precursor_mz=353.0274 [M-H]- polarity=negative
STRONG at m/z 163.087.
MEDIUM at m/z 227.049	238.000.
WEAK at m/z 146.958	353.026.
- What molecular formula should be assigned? C14H14N2O5S2
- RDB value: 9
- Any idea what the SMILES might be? NC(=O)CCN(c1ccccc1)S(=O)(=O)c1cc(C(=O)O)cs1
- Which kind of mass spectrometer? Bruker timsTOF Pro 2
- Energy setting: stepped 20/40/60 eV
- Collision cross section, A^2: 175.0
